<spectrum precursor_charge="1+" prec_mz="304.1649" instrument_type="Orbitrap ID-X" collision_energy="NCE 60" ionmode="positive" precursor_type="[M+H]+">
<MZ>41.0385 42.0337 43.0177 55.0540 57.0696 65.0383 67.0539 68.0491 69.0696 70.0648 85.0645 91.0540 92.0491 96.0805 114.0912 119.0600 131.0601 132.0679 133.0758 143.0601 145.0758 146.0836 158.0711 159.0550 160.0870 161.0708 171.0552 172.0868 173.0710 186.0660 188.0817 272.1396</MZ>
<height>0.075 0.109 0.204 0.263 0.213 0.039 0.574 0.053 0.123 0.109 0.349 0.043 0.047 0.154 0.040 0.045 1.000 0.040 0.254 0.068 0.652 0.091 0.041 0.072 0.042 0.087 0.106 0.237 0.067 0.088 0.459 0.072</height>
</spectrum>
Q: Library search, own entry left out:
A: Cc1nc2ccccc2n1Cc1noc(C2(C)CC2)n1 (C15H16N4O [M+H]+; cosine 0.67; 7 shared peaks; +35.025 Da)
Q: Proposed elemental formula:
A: C16H21N3O3
Q: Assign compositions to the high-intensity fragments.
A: 188.0817 C10H10N3O+, 145.0758 C9H9N2+, 131.0601 C8H7N2+, 85.0645 C5H9O+, 67.0539 C5H7+
Q: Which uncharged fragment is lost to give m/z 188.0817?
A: C6H12O2
Q: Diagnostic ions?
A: 57.0696 = butyl cation
Q: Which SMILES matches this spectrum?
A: O=C(Cn1c(COC)nc2ccccc21)NCC1CCCO1
